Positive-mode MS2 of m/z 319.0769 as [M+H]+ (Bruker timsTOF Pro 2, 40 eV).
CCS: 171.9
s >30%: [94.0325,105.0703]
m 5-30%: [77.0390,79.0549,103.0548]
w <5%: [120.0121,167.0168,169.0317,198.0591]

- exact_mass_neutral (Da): 318.0708
- Parent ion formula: C12H19N2O4S2+
- Top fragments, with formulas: 169.0317 C8H9O2S+; 120.0121 C3H6NO2S+; 105.0703 C8H9+; 103.0548 C8H7+; 94.0325 C2H8NOS+; 79.0549 C6H7+; 77.0390 C6H5+
- Looking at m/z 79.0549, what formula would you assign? C6H7+
- How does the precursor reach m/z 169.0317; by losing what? C4H10N2O2S
- Are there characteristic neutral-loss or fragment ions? 77.0390 = phenyl
- Neutral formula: C12H18N2O4S2
- In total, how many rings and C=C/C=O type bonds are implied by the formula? 5
- Substructures: sulfonamide, benzene ring
- Name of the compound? N-[dimethyl(oxo)-lambda6-sulfanylidene]-2-(2-ethylbenzenesulfonamido)acetamide
- Tentative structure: O=S(=O)(NCC(=O)N=S(C)(C)=O)c1ccccc1CC
